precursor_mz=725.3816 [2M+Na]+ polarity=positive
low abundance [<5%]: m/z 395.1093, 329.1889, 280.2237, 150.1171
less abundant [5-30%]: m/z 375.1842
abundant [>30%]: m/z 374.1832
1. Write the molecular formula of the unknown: C21H25N3O2
2. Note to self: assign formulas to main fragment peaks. 374.1832 C21H25N3NaO2+
3. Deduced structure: Cc1ccn(-c2ccc(C(=O)NC3C4CCOC4C34CCCC4)cc2)n1
4. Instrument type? Bruker timsTOF Pro 2
5. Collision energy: stepped 20/40/60 eV
